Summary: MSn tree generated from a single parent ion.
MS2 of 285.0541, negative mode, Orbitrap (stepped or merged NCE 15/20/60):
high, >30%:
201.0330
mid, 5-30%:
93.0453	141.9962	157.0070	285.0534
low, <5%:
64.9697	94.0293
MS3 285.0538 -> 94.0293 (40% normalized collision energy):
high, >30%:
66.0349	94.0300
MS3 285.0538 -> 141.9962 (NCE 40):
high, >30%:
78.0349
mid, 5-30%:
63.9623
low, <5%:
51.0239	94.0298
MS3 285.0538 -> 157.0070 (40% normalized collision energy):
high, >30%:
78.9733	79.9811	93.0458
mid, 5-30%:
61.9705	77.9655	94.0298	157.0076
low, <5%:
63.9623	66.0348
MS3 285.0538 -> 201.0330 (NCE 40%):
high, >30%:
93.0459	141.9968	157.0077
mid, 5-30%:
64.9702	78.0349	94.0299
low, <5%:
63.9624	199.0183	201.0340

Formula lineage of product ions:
C11H13N2O5S- -(C6H9NO4S)-> C5H4NO-
C11H13N2O5S- -(C6H9NO3)-> C5H4NO2S-
C11H13N2O5S- -(C6H8O3)-> C5H5N2O2S-
C11H13N2O5S- -(C4H4O2)-> C7H9N2O3S-
Adduct	[M-H]-
Formula	C11H14N2O5S
Smiles	O=C(O)CC1CN(S(=O)(=O)c2cccnc2)CCO1
